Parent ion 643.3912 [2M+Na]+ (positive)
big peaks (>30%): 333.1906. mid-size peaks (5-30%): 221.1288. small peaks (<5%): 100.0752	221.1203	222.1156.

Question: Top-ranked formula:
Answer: C15H26N4O3
Question: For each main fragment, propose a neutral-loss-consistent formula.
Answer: 333.1906 C15H26N4NaO3+
Question: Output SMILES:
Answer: CC(C)c1nc(CNC(C(=O)N2CCOCC2)C(C)C)no1
Question: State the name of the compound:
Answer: 3-methyl-1-(morpholin-4-yl)-2-({[5-(propan-2-yl)-1,2,4-oxadiazol-3-yl]methyl}amino)butan-1-one
Question: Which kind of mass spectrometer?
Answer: Bruker timsTOF Pro 2
Question: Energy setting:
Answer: 20/40/60 eV combined
Question: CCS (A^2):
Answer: 247.3
